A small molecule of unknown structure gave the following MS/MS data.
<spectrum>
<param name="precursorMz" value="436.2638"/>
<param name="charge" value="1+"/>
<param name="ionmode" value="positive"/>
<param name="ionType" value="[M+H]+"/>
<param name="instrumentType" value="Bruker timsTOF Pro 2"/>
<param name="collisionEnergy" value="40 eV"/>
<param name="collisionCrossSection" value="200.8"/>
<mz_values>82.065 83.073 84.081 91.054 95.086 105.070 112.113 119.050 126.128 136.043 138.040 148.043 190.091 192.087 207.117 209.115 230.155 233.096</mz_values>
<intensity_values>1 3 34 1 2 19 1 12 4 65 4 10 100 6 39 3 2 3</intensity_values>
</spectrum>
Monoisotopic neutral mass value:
435.2556
Determine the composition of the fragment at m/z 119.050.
C8H7O+
Neutral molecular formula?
C23H37N3O3S
Substructure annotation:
sulfonamide; urea; benzene ring; piperidine
Deduced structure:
CCCS(=O)(=O)N1CCC(NC(=O)NCC2(c3ccccc3C)CCCCC2)CC1
